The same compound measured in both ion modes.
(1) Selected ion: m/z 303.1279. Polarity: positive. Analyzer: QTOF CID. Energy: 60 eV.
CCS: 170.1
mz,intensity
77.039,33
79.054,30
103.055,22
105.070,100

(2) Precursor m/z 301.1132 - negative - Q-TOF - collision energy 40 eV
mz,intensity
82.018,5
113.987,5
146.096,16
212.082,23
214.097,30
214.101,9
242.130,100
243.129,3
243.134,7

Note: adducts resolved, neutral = 302.1206 from 303.1279 as [M+H]+; 302.1205 from 301.1132 as [M-H]-.
Composition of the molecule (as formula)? C15H18N4OS
Which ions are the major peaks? from the [M-H]- precursor, 146.096 C10H12N-
Elucidated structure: Cc1ccc(CN(CC(=O)Nc2nncs2)C2CC2)cc1
